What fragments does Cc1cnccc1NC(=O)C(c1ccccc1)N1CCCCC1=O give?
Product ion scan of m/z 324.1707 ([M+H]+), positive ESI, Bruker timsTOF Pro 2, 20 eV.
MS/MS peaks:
Large (30-100%):
109.077 [C6H9N2+]	216.102 [C13H14NO2+]	188.107 [C12H14NO+]
Small (0-5%):
324.172 [C19H22N3O2+]
CCS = 180.1
